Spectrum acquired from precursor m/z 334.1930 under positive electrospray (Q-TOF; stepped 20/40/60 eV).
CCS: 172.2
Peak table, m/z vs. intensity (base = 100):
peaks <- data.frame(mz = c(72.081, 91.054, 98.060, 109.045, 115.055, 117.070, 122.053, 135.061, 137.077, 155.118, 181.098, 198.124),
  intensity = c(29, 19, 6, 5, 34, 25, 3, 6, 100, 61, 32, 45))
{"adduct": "[M+H]+", "formula": "C18H24FN3O2", "smiles": "Cc1ccc(C(C)NC(=O)NCC2CC(=O)N(C3CC3)C2)cc1F"}
